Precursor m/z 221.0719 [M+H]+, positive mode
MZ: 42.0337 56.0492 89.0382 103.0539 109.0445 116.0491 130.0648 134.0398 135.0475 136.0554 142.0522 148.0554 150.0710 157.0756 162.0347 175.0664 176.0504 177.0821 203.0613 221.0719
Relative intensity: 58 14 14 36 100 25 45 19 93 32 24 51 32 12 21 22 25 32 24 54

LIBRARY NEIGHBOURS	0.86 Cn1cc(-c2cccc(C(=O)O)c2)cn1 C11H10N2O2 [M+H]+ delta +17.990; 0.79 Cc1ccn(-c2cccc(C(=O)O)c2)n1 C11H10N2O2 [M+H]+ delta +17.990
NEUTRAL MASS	220.0648
FORMULA	C11H9FN2O2
FRAGMENTS	177.0821 C10H10FN2+, 142.0522 C9H6N2+, 109.0445 C7H6F+
SMILES	Cn1cc(-c2ccc(F)c(C(=O)O)c2)cn1
NAME	2-fluoro-5-(1-methyl-1H-pyrazol-4-yl)benzoic acid
INSTRUMENT	Orbitrap ID-X
COLLISION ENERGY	NCE 45
